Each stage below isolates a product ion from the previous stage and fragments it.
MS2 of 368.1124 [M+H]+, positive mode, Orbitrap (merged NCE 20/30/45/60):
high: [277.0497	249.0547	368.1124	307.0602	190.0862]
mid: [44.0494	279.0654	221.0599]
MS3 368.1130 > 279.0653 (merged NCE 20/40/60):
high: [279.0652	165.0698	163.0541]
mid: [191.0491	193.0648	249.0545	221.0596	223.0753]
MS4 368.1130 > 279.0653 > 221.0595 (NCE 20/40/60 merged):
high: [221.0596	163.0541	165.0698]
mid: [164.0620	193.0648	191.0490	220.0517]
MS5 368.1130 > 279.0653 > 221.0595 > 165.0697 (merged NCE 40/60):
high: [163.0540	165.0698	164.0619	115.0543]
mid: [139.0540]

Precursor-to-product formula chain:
C20H18NO6+ -(C3H7NO2)-> C17H11O4+ -(C2H2O2)-> C15H9O2+ -(C2O2)-> C13H9+
Question: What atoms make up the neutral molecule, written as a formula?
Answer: C20H17NO6
Question: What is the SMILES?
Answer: CN1CCc2cc3c(cc2C1C1OC(=O)c2c1ccc1c2OCO1)OCO3
Question: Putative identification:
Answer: bicuculline
